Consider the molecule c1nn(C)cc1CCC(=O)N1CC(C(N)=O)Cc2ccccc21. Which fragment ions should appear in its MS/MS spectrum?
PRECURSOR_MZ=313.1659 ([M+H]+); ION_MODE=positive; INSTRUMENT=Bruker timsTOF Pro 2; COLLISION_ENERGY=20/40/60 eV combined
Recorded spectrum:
BEGIN PEAKS
95.0611 / 100% = C5H7N2+
115.0546 / 4% = C9H7+
117.0579 / 11% = C8H7N+
130.0657 / 3% = C9H8N+
132.0812 / 59% = C9H10N+
137.0712 / 25% = C7H9N2O+
160.0761 / 34% = C10H10NO+
177.1025 / 59% = C10H13N2O+
296.1398 / 12% = C17H18N3O2+
313.1665 / 26% = C17H21N4O2+
END PEAKS
CCS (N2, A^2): 169.3
